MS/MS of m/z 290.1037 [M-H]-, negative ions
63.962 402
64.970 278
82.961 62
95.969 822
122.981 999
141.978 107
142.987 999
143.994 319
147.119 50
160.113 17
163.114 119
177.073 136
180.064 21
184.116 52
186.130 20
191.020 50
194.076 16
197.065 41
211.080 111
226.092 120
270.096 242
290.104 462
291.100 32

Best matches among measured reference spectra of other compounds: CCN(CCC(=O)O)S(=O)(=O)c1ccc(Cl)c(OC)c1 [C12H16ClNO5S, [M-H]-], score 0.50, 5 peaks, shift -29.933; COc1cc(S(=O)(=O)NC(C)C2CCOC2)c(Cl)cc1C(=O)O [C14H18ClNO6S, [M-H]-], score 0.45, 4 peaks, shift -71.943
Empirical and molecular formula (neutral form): C13H19F2NO2S
Product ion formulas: 142.987 C2H3F2NO2S-; 122.981 C2H2FNO2S-; 63.962 O2S-
Which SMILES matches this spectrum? c1(C)c(C)c(C)c(C)c(S(=O)(=O)NCC(F)F)c1C
Instrument: Bruker timsTOF Pro 2
Energy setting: 40 eV
Collision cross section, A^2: 165.0
